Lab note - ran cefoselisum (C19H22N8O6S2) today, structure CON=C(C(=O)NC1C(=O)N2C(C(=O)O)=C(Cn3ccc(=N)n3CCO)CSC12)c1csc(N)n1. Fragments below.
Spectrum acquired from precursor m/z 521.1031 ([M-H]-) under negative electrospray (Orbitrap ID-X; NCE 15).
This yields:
strong (>30%): 239.0234
medium (5-30%): 126.0666 168.0115 195.0336 237.0807 282.9958 316.0498 319.0193 350.0378
weak (<5%): 108.0561 123.9970 163.0077 208.0051 257.0161 266.0344
